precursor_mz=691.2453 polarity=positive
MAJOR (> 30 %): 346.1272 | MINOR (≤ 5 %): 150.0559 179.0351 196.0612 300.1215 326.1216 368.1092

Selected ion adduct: [2M+H]+
Which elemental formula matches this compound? C16H18F3NO4
Groups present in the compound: carboxylic acid, amide, benzene ring, trifluoromethyl
Annotated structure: O=C(O)COc1cccc(C(=O)NC2CCCCC2C(F)(F)F)c1
Instrument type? Bruker timsTOF Pro 2
Which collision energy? 20/40/60 eV combined
CCS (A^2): 243.3
